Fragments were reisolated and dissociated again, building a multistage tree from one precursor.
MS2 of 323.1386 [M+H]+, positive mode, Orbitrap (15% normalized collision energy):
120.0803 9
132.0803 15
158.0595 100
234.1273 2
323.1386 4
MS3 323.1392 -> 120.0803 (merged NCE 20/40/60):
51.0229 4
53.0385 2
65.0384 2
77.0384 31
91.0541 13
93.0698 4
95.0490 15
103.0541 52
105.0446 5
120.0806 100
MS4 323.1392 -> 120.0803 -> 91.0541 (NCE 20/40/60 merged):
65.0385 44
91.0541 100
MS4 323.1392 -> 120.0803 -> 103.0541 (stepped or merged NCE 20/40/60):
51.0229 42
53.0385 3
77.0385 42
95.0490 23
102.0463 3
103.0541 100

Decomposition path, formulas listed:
C19H19N2O3+ -(C11H9NO3)-> C8H10N+ -(CH3N)-> C7H7+
C19H19N2O3+ -(C11H9NO3)-> C8H10N+ -(H3N)-> C8H7+
Question: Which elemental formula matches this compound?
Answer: C19H18N2O3
Question: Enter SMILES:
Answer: Cn1c(C(=O)NC(Cc2ccccc2)C(=O)O)cc2ccccc21
Question: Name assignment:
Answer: EiM08-36801
